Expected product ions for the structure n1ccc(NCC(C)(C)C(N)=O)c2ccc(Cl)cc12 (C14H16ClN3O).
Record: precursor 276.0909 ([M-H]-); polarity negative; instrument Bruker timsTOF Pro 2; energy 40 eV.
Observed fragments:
strong (>30%): 86.062 177.022
medium (5-30%): 84.045 162.011 191.037 231.072
weak (<5%): 108.024 117.046 258.081
Ion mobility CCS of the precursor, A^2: 163.4
